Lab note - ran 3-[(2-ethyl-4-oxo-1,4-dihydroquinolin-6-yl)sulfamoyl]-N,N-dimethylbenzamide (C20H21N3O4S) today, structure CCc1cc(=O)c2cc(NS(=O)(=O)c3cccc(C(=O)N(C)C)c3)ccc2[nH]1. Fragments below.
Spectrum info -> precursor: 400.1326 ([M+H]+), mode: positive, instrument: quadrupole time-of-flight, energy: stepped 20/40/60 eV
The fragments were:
400.1346 / 100% <C20H22N3O4S+>, 355.0757 / 5% <C18H15N2O4S+>, 291.1135 / 11%, 263.1188 / 15%, 248.0955 / 7%, 188.0954 / 48% <C11H12N2O+>, 161.0844 / 41%, 146.0607 / 7% <C9H8NO+>
Ion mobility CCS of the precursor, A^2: 193.2
